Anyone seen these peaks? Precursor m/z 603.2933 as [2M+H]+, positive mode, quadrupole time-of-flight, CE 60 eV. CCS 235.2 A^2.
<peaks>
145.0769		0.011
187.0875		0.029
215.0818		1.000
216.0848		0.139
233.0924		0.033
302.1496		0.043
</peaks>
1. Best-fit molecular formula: C16H19N3O3
2. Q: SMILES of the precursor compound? N#CCCCC(=O)Nc1cccc(C(=O)N2CCOCC2)c1
